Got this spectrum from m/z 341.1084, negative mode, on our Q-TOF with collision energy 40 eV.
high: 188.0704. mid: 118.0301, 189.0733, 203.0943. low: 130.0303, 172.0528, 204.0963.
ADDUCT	[M-H]-
FORMULA	C17H18N4O2S
SMILES	COc1ccc(-c2nc(CNC(=O)Cc3ccc(C)s3)n[nH]2)cc1
